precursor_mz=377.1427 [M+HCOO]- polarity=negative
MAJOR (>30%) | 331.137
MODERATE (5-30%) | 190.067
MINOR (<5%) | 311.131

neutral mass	332.1449
formula	C17H18F2N4O
rdbe	10
groups	amide, benzene ring, piperidine, aryl fluoride
smiles	Cc1ccc(N2CCCC(C(=O)Nc3ccc(F)cc3F)C2)nn1
instrument	Orbitrap ID-X
collision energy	NCE 15%
